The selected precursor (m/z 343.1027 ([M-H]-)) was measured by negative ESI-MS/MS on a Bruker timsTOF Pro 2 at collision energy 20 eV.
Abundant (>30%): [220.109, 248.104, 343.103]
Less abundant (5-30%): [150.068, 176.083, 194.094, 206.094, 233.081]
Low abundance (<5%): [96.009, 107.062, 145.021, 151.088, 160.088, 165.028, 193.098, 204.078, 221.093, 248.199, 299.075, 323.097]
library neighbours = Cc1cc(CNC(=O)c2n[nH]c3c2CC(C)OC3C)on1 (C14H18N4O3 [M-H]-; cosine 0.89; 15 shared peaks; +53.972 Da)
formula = C14H15F3N4O3
smiles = CC1Cc2c(C(=O)NCc3cc(C(F)(F)F)no3)n[nH]c2C(C)O1
